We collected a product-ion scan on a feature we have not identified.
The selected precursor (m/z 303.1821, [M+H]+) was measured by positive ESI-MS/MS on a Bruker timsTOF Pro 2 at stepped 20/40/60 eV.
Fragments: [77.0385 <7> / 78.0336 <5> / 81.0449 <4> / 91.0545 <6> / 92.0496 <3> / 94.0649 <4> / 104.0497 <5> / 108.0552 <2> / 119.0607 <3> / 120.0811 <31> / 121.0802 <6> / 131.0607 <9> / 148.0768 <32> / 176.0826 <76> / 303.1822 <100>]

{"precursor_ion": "C16H23N4O2+", "formula": "C16H22N4O2", "groups": "amide, aniline nitrogen, pyrrolidine", "smiles": "n1nc(N2CCCC2)ccc1C(=O)N1CCC2(CCOC2)C1"}
